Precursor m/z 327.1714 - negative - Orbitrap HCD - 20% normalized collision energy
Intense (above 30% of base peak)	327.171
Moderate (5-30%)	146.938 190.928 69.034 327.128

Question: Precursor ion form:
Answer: [M-H]-
Question: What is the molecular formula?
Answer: C19H24N2O3
Question: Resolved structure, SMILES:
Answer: N(CC1(c2ccccc2)CCOCC1)C(=O)Cc1c(C)noc1C
